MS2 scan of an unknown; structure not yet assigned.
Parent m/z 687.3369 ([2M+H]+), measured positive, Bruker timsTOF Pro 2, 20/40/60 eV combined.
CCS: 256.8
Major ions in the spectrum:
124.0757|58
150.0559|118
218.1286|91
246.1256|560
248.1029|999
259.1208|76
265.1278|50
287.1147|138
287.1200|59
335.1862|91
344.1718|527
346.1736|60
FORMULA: C17H21N5O3
SMILES: Cc1conc1NC(=O)C1CC(=O)N(C2CC2)C1c1cnn(C)c1C
